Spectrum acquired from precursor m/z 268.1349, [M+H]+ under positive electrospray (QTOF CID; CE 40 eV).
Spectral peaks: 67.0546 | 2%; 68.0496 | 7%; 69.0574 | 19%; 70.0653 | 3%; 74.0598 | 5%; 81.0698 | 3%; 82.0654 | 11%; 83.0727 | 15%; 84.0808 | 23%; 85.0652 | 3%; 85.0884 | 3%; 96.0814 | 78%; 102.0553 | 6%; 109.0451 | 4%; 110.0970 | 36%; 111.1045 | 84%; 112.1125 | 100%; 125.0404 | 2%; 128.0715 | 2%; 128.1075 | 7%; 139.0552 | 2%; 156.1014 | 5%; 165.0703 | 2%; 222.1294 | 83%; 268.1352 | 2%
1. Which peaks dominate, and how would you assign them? 222.1294 C13H17FNO+; 112.1125 C7H14N+; 111.1045 C7H13N+; 110.0970 C7H12N+; 96.0814 C6H10N+
2. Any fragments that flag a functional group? 84.0808 = tetrahydropyridinium (piperidine type)
3. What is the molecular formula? C14H18FNO3
4. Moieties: carboxylic acid, tertiary amine, benzene ring, piperidine, aryl fluoride
5. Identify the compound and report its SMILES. CC(C(=O)O)N1CCC(Oc2ccc(F)cc2)CC1
